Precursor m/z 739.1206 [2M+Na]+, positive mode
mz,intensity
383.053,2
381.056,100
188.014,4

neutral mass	358.0655
formula	C17H15ClN4OS
smiles	O=C(c1cn(Cc2cccs2)nn1)N1CCc2c(Cl)cccc2C1
name	5-chloro-2-{1-[(thiophen-2-yl)methyl]-1H-1,2,3-triazole-4-carbonyl}-1,2,3,4-tetrahydroisoquinoline
instrument	Bruker timsTOF Pro 2
collision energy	60 eV
ccs	271.9
